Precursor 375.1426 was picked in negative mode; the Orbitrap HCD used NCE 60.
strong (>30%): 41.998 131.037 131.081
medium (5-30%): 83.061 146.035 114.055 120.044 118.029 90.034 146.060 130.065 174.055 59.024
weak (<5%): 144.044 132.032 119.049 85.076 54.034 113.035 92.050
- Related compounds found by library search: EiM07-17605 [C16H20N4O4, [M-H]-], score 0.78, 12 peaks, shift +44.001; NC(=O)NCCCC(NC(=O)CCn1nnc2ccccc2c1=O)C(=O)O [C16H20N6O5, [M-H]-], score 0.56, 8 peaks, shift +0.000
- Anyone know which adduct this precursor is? [M-H]-
- What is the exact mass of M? 376.1495
- Formula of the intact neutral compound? C16H20N6O5
- Molecular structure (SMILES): CC(C(=O)NC(CCCNC(N)=O)C(=O)O)n1nnc2ccccc2c1=O
